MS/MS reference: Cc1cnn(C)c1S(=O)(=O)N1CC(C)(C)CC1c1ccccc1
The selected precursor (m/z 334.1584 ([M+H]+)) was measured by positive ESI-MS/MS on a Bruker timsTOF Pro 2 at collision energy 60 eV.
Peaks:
>30%:
95.061 [C5H7N2+], 97.077 [C5H9N2+]
5-30%:
91.055 [C7H7+], 115.055 [C9H7+], 117.071 [C9H9+], 129.071 [C10H9+], 176.049
CCS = 172.9
